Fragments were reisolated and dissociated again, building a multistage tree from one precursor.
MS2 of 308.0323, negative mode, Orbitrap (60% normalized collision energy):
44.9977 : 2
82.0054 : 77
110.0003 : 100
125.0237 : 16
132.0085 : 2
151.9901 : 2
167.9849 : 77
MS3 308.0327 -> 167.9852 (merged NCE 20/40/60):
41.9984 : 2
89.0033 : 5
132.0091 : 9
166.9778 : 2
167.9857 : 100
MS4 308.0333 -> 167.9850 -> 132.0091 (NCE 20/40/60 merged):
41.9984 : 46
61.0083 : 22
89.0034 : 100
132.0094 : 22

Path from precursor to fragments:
C14H11ClNO5- -(C7H8O3)-> C7H3ClNO2- -(ClH)-> C7H2NO2-
Adduct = [M-H]-
Formula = C14H12ClNO5
Smiles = COc1ccc(NC(=O)c2cc(=O)c(OC)co2)cc1Cl
Name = N-(3-chloro-4-methoxyphenyl)-5-methoxy-4-oxo-4H-pyran-2-carboxamide
